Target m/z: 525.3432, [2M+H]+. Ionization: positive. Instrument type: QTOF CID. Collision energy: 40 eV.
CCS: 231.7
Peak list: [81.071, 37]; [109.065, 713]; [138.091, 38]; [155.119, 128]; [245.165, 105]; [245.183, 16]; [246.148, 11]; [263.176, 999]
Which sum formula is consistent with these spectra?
C15H22N2O2
Annotation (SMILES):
O=C1CCC(NC(=O)C2C3CCCC32)C2(CCC2)N1
